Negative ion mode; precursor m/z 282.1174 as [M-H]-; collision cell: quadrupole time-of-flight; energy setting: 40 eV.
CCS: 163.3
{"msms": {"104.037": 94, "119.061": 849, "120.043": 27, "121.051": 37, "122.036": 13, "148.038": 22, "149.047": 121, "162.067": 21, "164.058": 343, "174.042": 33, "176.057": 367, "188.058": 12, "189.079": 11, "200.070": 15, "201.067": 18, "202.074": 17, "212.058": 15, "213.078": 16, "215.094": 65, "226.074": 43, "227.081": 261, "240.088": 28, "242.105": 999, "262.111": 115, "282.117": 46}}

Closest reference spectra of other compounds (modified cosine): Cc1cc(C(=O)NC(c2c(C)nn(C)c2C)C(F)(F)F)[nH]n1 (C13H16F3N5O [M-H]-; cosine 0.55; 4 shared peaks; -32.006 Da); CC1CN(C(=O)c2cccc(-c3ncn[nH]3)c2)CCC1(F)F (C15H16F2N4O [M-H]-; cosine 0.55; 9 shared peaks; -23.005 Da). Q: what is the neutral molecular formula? C12H15F2N5O. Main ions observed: 242.105 C12H12N5O-; 227.081 C11H9N5O-; 176.057 C7H6N5O-; 164.058 C6H6N5O-; 149.047 C6H5N4O-. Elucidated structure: CC1CN(c2nc3c(cnn3C)c(=O)[nH]2)CCC1(F)F. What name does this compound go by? 6-(4,4-difluoro-3-methylpiperidin-1-yl)-1-methyl-1H,4H,5H-pyrazolo[3,4-d]pyrimidin-4-one.
